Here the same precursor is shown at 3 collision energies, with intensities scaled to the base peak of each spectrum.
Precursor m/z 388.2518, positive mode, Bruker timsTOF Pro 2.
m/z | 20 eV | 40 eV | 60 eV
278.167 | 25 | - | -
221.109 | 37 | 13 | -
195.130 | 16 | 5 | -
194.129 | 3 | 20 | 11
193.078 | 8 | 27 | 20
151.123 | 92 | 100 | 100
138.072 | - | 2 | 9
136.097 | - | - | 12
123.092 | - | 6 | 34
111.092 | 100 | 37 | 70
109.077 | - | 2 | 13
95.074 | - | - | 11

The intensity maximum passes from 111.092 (C6H11N2+) at low energy to 151.123 (C9H15N2+) at high energy.
Note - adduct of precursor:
[M+H]+
Q: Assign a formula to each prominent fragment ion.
278.167 C15H21FN3O+; 221.109 C12H14FN2O+; 195.130 C11H16FN2+; 194.129 C10H16N3O+; 193.078 C10H10FN2O+; 151.123 C9H15N2+; 123.092 C7H11N2+; 111.092 C6H11N2+
Identify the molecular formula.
C21H30FN5O
Connectivity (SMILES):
CCC(NC(=O)N1CCCN(c2ccccc2F)CC1)c1c(C)nn(C)c1C
